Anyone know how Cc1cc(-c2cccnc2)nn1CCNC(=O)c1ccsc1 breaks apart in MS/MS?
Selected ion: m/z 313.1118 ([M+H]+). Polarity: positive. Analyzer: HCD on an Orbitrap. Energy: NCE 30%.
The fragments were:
110.9898 19
154.0320 100
160.0868 7
186.1026 4
313.1120 7
